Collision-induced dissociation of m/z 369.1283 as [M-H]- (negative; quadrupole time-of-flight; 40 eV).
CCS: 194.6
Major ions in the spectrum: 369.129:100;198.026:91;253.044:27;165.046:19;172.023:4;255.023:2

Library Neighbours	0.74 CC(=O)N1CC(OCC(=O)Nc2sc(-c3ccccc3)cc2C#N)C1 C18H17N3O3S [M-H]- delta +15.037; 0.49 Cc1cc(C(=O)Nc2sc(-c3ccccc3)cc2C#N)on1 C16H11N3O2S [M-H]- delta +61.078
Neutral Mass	370.1351
Formula	C20H22N2O3S
Rdbe	11
Smiles	CC(OCC1CCCCO1)C(=O)Nc1sc(-c2ccccc2)cc1C#N
